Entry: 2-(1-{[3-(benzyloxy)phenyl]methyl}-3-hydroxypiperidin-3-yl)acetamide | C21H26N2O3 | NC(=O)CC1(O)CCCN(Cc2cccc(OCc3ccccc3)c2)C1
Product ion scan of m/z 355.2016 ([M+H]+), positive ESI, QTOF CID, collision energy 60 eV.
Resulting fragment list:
mass_to_charge:91.0544 I:999 assignment:C7H7+, mass_to_charge:107.0495 I:59 assignment:C7H7O+, mass_to_charge:115.0545 I:40 assignment:C9H7+, mass_to_charge:128.0625 I:50 assignment:C10H8+, mass_to_charge:129.0698 I:35 assignment:C10H9+, mass_to_charge:141.0705 I:200 assignment:C11H9+, mass_to_charge:152.0627 I:35, mass_to_charge:153.0703 I:67 assignment:C12H9+, mass_to_charge:154.0784 I:117 assignment:C12H10+, mass_to_charge:165.0704 I:27 assignment:C13H9+, mass_to_charge:167.0857 I:30 assignment:C13H11+, mass_to_charge:169.1020 I:20 assignment:C13H13+, mass_to_charge:177.0704 I:22 assignment:C14H9+, mass_to_charge:178.0783 I:187 assignment:C14H10+, mass_to_charge:181.0654 I:75 assignment:C13H9O+, mass_to_charge:182.0728 I:64 assignment:C13H10O+
